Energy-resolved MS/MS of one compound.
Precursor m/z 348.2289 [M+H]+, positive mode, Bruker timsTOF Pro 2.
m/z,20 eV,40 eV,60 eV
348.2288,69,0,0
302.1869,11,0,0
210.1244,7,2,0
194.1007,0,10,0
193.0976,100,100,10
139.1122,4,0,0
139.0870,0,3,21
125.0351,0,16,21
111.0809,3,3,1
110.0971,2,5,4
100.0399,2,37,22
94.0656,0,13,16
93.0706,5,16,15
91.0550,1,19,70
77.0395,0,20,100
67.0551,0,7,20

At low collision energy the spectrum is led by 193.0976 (C10H13N2O2+); at high energy, 77.0395 (C6H5+) takes over.
fragments: 302.1869 C17H24N3O2+; 193.0976 C10H13N2O2+; 139.0870 C7H11N2O+; 125.0351 C5H5N2O2+; 94.0656 C6H8N+; 93.0706 C7H9+; 91.0550 C7H7+; 77.0395 C6H5+
formula: C19H29N3O3
smiles: CCOC1CC(NC(=O)CCc2nnc(C3CCCC3)o2)C12CCC2
